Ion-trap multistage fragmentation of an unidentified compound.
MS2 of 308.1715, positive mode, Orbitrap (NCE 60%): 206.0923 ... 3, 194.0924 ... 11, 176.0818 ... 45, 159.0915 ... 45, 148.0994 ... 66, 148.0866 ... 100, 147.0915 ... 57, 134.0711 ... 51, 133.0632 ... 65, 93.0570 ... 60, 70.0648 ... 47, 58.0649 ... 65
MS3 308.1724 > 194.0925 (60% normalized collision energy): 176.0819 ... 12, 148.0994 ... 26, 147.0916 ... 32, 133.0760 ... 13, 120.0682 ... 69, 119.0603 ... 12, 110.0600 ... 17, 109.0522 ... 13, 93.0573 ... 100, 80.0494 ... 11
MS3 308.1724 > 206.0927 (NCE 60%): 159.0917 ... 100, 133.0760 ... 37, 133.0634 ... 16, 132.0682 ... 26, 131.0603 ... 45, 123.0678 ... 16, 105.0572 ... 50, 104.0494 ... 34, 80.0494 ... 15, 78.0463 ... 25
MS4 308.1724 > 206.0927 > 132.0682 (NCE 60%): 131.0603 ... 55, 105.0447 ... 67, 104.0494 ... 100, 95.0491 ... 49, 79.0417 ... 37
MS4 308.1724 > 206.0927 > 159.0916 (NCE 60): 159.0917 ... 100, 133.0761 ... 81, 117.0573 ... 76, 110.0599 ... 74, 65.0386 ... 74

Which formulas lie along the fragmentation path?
C14H22N5O3+ -(C5H10N2O)-> C9H12N3O2+
C14H22N5O3+ -(C4H10N2O)-> C10H12N3O2+ -(C2H4NO2)-> C8H8N2+
C14H22N5O3+ -(C4H10N2O)-> C10H12N3O2+ -(HNO2)-> C10H11N2+
adduct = [M+H]+
formula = C14H21N5O3
smiles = CNC(=O)CN1CCCN(c2nccc(C)c2[N+](=O)[O-])CC1
